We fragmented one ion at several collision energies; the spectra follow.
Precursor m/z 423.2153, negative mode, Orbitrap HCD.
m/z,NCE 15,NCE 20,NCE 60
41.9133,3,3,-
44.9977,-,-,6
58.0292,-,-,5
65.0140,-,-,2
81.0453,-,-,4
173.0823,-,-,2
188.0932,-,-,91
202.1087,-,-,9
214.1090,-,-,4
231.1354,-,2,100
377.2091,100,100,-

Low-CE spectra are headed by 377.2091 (C21H25N6O-); high-CE spectra are headed by 231.1354 (C11H15N6-).
Give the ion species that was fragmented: [M+HCOO]-
For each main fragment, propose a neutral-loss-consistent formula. 377.2091 C21H25N6O-; 231.1354 C11H15N6-
Predicted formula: C21H26N6O
Annotated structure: Cc1nc(NCCNC(=O)CCCc2ccccc2)cc(-n2ccnc2C)n1
